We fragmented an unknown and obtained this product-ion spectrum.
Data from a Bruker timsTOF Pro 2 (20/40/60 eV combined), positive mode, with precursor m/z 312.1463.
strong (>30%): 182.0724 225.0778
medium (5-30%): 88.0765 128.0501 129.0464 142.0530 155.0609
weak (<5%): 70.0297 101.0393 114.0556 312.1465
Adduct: [M+H]+
Neutral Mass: 311.1382
Neutral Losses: C4H9NO (morpholine) to 225.0778
Formula: C16H17N5O2
Rdbe: 11
Groups: nitrile; urea; benzene ring; morpholine; imidazole
Smiles: N#Cc1cccc(-c2c[nH]c(CNC(=O)N3CCOCC3)n2)c1
